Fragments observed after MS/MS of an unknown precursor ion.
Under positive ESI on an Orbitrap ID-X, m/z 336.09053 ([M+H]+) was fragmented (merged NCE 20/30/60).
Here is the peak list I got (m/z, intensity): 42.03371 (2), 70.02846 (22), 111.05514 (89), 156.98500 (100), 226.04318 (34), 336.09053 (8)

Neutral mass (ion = [M+H]+): 336.09053 - 1.0073 = 335.0833 Da.
Considering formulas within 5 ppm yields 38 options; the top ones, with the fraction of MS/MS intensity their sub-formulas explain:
C9H17N7O3S2 -0.5 ppm, 100%
C16H15ClFN3O2 -1.3 ppm, 100%
C17H13N5OS -2.5 ppm, 100%
C11H12F3N5O4 -2.6 ppm, 100%
NOTE: C16H15ClFN3O2 and C9H17N7O3S2 tie on coverage -> reporting C16H15ClFN3O2 (-1.3 ppm, RDBE 10)
Proposed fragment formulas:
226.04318 C11H10ClFNO+, loss of C5H6N2O
156.98500 C7H3ClFO+, loss of C9H13N3O
111.05514 C5H7N2O+, loss of C11H9ClFNO
70.02846 C3H4NO+, loss of C13H12ClFN2O
Portions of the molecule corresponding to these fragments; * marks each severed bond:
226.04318 *C1CCN(C(=O)c2c(F)cccc2Cl)C1
156.98500 *C(=O)c1c(F)cccc1Cl
111.05514 *Oc1ccnc(C)n1
So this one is 4-{[1-(2-chloro-6-fluorobenzoyl)pyrrolidin-3-yl]oxy}-2-methylpyrimidine, C16H15ClFN3O2, with SMILES Cc1nccc(OC2CCN(C(=O)c3c(F)cccc3Cl)C2)n1.
